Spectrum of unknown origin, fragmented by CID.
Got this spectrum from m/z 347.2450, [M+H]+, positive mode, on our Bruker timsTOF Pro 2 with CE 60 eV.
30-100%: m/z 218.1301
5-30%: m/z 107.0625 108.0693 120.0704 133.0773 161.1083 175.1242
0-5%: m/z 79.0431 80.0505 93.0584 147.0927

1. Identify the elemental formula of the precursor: C19H31N4O2+
2. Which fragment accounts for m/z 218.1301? C12H16N3O+
3. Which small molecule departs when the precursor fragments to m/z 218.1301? C7H15NO
4. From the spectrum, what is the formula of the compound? C19H30N4O2
5. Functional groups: aniline nitrogen; urea; pyridine; piperidine; morpholine
6. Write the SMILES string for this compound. CCC1(C)CN(C(=O)NCC2CCN(c3ccncc3)CC2)CCO1
